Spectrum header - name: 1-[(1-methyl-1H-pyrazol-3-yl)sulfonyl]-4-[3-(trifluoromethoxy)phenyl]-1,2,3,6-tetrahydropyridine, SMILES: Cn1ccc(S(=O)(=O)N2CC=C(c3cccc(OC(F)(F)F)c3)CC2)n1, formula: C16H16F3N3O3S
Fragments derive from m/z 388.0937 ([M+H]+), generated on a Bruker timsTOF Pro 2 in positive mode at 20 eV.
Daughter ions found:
LARGE: 227.068, 174.034, 145.007
SMALL: 162.034, 141.070
CCS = 264.9
